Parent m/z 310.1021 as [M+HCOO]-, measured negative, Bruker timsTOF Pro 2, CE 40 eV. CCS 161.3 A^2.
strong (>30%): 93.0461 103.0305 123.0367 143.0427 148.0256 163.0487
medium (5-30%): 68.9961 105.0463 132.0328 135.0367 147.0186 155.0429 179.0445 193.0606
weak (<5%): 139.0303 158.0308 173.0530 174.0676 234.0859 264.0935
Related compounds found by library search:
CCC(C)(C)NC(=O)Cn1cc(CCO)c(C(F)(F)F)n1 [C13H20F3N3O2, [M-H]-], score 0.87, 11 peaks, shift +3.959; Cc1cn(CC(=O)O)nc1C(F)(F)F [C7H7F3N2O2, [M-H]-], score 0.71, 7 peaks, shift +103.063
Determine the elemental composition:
C10H14F3N3O2
Candidate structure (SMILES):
CCNC(=O)Cn1cc(CCO)c(C(F)(F)F)n1
